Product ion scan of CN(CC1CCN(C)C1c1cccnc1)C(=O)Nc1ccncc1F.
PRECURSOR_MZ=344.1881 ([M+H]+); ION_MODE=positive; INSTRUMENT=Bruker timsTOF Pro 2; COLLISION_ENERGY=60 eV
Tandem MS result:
BEGIN PEAKS
80.0509 | 8
84.0821 | 9
96.0819 | 11
117.0586 | 12
118.0660 | 8
120.0818 | 35
130.0661 | 11
139.0313 | 100
END PEAKS
